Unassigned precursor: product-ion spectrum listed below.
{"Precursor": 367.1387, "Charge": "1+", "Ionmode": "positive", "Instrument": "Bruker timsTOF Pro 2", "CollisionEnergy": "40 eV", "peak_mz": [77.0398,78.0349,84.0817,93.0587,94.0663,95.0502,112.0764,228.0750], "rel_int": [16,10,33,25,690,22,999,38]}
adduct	[M+H]+
formula	C17H17F3N4O2
smiles	O=C(Nc1cnn(-c2ccc(C(F)(F)F)cc2)c1)C1CC2OCCC2N1
